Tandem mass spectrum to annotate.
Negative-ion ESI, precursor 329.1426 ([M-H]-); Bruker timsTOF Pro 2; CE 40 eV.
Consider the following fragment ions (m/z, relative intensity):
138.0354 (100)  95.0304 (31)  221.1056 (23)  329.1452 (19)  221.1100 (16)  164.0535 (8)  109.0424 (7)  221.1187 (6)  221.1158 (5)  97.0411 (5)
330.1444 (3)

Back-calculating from [M-H]-, 329.1426 + 1.0073 yields a neutral mass of 330.1499 Da.
10 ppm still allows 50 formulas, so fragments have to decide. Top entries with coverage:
C8H21F2N8O2P +1.7 ppm, 98%
C17H19FN4O2 +2.0 ppm, 98%
C9H26N6O3S2 -2.7 ppm, 90%
C17H22N4OS -4.7 ppm, 84%
C17H28ClO2P -5.1 ppm, 66%
Tied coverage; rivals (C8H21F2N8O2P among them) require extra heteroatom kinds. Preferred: C17H19FN4O2, +2.0 ppm, RDBE 10.
Which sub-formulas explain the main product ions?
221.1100 C12H14FN2O-, loss of C5H4N2O
221.1056 C10H13N4O2-, loss of C7H5F
164.0535 C9H7FNO-, loss of C8H11N3O
97.0411 C4H5N2O-, loss of C13H13FN2O
95.0304 C6H4F-, loss of C11H14N4O2
Assigned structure Cc1[nH]ncc1C(=O)N1CCCN(C(=O)c2ccc(F)cc2)CC1; molecular formula C17H19FN4O2.
